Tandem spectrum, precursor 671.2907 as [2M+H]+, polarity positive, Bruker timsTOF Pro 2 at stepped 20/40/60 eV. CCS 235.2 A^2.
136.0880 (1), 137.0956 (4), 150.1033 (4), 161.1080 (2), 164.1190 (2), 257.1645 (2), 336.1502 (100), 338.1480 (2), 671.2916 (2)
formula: C15H21N5O2S
fragments: 150.1033 C8H12N3+
groups: sulfone, pyridine, piperidine
smiles: Cn1cnnc1CC1CCN(c2ccc(S(C)(=O)=O)cn2)CC1
name: 5-methanesulfonyl-2-{4-[(4-methyl-4H-1,2,4-triazol-3-yl)methyl]piperidin-1-yl}pyridine
